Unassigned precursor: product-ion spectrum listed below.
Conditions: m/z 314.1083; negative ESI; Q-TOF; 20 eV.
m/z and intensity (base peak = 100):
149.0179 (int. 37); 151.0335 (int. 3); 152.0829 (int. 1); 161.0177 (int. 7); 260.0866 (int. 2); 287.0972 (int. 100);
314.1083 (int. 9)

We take [M-H]-, so the intact neutral weighs 314.1083 + 1.0073 = 315.1156 Da.
Of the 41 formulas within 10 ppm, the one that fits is C15H17N5OS (+0.6 ppm, RDBE 10).
Fragments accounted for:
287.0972 C14H15N4OS-, loss of hydrogen cyanide (CHN)
161.0177 C8H5N2S-, loss of C7H11N3O
149.0179 C7H5N2S-, loss of C8H11N3O
Parts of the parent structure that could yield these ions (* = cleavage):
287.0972 *c1c(N)sc2c1CCN(C(=O)Cc1c(C)n[nH]c1C)C2
161.0177 *c1sc2c(c1C#N)CCN(*)C2
The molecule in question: 2-amino-6-[2-(3,5-dimethyl-1H-pyrazol-4-yl)acetyl]-4H,5H,6H,7H-thieno[2,3-c]pyridine-3-carbonitrile (C15H17N5OS), SMILES Cc1n[nH]c(C)c1CC(=O)N1CCc2c(sc(N)c2C#N)C1.
